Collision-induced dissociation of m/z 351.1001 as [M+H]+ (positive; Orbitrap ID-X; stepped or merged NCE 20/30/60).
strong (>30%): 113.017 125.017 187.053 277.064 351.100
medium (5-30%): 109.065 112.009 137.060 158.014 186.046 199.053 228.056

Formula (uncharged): C16H18N2O5S. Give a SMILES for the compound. CCOC(=O)Cc1csc(NC(=O)COc2ccc(OC)cc2)n1.
